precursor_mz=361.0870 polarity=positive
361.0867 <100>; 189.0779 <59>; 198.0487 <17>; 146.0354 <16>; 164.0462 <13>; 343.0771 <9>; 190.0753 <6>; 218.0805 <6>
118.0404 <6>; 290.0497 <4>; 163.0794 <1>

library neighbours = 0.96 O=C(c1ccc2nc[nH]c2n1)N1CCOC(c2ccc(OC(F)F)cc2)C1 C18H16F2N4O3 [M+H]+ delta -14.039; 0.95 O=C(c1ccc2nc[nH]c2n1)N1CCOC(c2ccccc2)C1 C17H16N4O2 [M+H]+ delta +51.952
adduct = [M+H]+
candidate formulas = C14H17FN2O6S (+1.6 ppm), C17H14ClFN4O2 (+2.2 ppm), C23H11F3O (+9.8 ppm); 135 CHNOPSFCl formulas within 10 ppm
formula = C17H14ClFN4O2
precursor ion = C17H15ClFN4O2+
smiles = O=C(c1ccc2nc[nH]c2n1)N1CCOC(c2ccc(F)cc2Cl)C1
name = 2-(2-chloro-4-fluorophenyl)-4-{3H-imidazo[4,5-b]pyridine-5-carbonyl}morpholine
instrument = Bruker timsTOF Pro 2
collision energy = 20 eV
ccs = 182.5
